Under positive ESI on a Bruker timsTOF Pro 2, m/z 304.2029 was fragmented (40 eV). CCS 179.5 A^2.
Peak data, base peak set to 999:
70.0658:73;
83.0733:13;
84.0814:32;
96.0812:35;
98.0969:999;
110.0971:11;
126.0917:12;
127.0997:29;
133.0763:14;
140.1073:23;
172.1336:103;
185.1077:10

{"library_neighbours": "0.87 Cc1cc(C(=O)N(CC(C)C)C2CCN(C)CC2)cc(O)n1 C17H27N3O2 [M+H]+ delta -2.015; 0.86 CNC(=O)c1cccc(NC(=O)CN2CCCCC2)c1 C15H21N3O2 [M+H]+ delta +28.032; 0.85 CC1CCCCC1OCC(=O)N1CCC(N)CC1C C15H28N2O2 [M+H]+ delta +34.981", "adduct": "[M+H]+", "formula": "C17H25N3O2", "fragments": "172.1336 C9H18NO2+, 98.0969 C6H12N+, 96.0812 C6H10N+, 84.0814 C5H10N+, 70.0658 C4H8N+", "diagnostic_ions": "84.0814 = tetrahydropyridinium (piperidine type)", "smiles": "COCC(O)CN1CCC(n2c(C)nc3ccccc32)CC1", "name": "(2S)-1-methoxy-3-[4-(2-methyl-1H-1,3-benzodiazol-1-yl)piperidin-1-yl]propan-2-ol"}
